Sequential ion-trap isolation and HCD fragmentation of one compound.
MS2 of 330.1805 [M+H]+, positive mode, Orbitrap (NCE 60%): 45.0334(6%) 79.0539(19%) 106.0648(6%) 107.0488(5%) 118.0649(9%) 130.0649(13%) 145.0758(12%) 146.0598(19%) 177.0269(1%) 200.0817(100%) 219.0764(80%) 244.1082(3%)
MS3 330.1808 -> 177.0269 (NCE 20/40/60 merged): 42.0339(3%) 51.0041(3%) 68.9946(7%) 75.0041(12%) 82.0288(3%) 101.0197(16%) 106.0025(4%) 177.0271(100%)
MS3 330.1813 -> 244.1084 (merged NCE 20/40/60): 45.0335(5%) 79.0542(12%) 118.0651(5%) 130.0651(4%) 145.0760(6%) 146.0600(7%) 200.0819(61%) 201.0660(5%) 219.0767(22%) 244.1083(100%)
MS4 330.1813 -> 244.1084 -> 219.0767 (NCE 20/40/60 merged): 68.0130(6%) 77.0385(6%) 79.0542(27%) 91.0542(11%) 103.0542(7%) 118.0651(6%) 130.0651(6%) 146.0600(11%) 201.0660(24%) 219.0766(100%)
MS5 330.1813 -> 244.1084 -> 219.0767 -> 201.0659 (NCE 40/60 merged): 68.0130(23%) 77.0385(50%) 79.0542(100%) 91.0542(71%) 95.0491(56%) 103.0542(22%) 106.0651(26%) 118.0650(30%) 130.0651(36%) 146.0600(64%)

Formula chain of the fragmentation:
C18H24N3O3+ -(C5H10O)-> C13H14N3O2+
1. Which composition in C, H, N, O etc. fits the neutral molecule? C18H23N3O3
2. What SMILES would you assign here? CCC1(C)COCCN1C(=O)c1cc(=O)n(-c2ccc(C)cc2)[nH]1
